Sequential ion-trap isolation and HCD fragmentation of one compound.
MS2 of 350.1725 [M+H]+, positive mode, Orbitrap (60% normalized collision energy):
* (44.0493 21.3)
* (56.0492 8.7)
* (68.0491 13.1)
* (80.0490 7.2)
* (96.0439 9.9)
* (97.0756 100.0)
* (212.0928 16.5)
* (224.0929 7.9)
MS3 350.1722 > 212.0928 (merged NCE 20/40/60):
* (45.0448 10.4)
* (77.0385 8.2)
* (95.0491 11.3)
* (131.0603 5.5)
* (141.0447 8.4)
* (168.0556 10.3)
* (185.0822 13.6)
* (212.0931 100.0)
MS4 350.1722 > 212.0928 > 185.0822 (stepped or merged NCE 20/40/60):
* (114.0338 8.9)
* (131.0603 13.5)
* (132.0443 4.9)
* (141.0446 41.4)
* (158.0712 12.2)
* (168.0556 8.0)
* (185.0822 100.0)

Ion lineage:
C18H20N7O+ -(C7H10N2O)-> C11H10N5+ -(CHN)-> C10H9N4+
Formula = C18H19N7O
Smiles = O=C1CC2(CN(c3ncnc4c3cnn4-c3ccccc3)C2)NCCN1
